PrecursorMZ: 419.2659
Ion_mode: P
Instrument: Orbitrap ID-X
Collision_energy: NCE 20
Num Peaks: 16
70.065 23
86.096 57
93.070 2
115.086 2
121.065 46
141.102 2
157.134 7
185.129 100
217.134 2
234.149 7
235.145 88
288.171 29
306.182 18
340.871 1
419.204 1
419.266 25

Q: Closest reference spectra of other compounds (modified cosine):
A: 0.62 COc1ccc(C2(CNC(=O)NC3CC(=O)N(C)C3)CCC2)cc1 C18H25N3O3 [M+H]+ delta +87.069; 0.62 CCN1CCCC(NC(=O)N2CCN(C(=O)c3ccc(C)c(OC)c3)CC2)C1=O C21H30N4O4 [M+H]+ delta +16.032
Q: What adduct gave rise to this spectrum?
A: [M+H]+
Q: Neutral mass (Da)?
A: 418.2580
Q: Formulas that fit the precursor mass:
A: C22H34N4O4 (+1.5 ppm), C12H35FN10O3S (-2.9 ppm), C18H38F3N2O3P (+3.4 ppm); 27 CHNOPSFCl formulas within 5 ppm
Q: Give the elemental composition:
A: C22H34N4O4
Q: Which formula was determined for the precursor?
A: C22H35N4O4+
Q: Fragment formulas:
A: 306.182 C16H24N3O3+, 288.171 C16H22N3O2+, 235.145 C13H19N2O2+, 185.129 C9H17N2O2+, 157.134 C8H17N2O+, 121.065 C8H9O+, 86.096 C5H12N+, 70.065 C4H8N+
Q: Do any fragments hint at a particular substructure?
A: 70.065 = pyrrolinium (proline/pyrrolidine immonium)
Q: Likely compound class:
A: Carboxylic acids and derivatives / Amino acids, peptides, and analogues
Q: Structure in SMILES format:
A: CC=CC=CC=CC(=O)N(C)C(C(=O)NC(C)C(=O)N1CCCC1C(N)=O)C(C)C
